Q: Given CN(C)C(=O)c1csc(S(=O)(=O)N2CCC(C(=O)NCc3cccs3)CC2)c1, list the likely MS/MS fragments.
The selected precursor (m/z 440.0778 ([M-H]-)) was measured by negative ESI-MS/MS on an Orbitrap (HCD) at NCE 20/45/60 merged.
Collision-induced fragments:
data <- data.frame(productMz = c(77.9653, 79.9811, 82.9959, 97.0117, 139.0097, 154.0327, 198.0224, 217.9941, 233.0053, 440.0779),
  int = c(53, 2, 6, 5, 5, 61, 3, 20, 100, 35))
